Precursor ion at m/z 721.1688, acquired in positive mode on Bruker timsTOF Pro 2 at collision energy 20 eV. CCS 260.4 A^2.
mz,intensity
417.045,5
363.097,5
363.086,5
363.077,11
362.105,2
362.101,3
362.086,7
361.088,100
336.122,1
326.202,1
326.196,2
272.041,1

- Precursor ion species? [2M+H]+
- Formula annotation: C14H20N2O5S2
- Suggested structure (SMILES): CC1CCN(S(=O)(=O)c2ccc(C(=O)NC(C)C(=O)O)s2)CC1
